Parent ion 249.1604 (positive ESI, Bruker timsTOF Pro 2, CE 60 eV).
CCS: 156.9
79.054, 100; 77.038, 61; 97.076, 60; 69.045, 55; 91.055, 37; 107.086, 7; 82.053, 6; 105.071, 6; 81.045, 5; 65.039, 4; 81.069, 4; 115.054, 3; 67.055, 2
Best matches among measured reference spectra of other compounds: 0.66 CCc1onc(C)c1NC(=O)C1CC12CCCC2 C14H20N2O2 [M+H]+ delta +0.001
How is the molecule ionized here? [M+H]+
Which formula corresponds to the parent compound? C14H20N2O2
Assigned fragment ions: 97.076 C5H9N2+; 91.055 C7H7+; 79.054 C6H7+; 77.038 C6H5+; 69.045 C3H5N2+
In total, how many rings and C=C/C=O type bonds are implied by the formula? 6
Enter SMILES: CCc1cnn(C2(C(=O)O)CC3CCC(C3)C2)c1
